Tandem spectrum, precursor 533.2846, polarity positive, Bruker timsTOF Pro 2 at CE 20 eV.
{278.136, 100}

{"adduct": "[2M+Na]+", "formula": "C13H21NO4", "precursor_ion": "C26H42N2NaO8+", "fragments": "278.136 C13H21NNaO4+"}
